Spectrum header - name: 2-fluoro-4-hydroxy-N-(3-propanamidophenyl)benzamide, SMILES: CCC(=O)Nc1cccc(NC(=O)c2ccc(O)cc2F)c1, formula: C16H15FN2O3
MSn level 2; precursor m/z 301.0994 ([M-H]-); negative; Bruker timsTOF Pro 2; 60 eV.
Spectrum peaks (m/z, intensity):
[111.026[999] [C6H4FO-] 107.062[658] [C6H7N2-] 91.019[375] [C6H3O-] 66.036[111] 90.034[55] [C6H4N-] 133.041[54] [C7H5N2O-] 224.060[38] 196.064[33] [C12H8N2O-] 197.048[20]]
Ion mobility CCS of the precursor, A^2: 177.1
